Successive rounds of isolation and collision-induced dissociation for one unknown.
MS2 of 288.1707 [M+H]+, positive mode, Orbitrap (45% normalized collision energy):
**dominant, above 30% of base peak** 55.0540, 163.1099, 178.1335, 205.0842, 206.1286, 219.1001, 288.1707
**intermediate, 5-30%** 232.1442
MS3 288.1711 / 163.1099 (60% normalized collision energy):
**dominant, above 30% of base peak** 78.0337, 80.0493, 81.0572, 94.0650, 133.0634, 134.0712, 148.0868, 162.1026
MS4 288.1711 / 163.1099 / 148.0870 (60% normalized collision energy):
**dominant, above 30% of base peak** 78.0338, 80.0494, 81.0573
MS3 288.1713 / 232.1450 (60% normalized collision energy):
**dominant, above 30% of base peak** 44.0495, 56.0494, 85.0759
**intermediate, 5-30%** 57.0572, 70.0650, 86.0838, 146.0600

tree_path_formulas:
C16H22N3O2+, minus C7H9O2 gives C9H13N3+, minus CH3 gives C8H10N3+
C16H22N3O2+, minus C3H4O gives C13H18N3O+
{"formula": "C16H21N3O2", "smiles": "C(NC(=O)c1cnn(C(C)C)c1C)c1ccc(OC)cc1"}
